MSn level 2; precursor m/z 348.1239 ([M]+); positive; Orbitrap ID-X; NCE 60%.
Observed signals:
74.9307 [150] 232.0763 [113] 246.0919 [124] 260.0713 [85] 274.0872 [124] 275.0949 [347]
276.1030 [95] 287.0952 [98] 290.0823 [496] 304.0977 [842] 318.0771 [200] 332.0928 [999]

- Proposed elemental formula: C21H18NO4+
- Which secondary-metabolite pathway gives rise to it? Alkaloids; Tyrosine alkaloids
- SMILES: COc1cc2c[n+](C)c3c4cc5c(cc4ccc3c2cc1OC)OCO5
- Proposed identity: Nitidine
- Anyone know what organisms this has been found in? Zanthoxylum nitidum, Toddalia asiatica, Zanthoxylum usambarense, Zanthoxylum rubescens and others
